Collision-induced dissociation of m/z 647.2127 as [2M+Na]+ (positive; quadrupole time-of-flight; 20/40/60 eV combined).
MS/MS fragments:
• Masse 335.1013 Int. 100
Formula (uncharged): C17H16N2O4.
